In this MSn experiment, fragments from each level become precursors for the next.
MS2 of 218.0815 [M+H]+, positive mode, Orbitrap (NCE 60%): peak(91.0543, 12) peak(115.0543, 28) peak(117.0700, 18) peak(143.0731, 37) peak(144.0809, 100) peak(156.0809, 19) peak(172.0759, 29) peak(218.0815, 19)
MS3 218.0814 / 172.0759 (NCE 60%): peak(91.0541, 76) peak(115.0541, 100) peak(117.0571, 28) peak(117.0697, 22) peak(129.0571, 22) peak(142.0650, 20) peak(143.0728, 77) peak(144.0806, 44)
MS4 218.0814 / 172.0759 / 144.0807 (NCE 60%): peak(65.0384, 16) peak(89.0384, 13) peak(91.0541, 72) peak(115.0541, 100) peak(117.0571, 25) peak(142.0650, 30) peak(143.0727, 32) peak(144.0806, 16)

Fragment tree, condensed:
C12H12NO3+, minus CH2O2 gives C11H10NO+, minus CO gives C10H10N+
1. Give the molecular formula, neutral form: C12H11NO3
2. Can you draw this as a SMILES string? Cc1cc(C)c2[nH]cc(C(=O)O)c(=O)c2c1
3. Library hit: 6,8-Dimethyl-4-hydroxyquinoline-3-carboxylic acid
